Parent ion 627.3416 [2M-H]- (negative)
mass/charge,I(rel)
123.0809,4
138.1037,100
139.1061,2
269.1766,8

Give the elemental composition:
C17H22N4O2
Identify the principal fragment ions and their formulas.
269.1766 C16H21N4-, 138.1037 C7H12N3-, 123.0809 C8H11O-
Structural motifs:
carboxylic acid, tertiary amine, benzene ring
Top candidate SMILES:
CC(C)c1nnc(CN2Cc3ccccc3C(C(=O)O)C2)n1C
Instrument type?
Bruker timsTOF Pro 2
CE:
60 eV
Collision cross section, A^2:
236.9
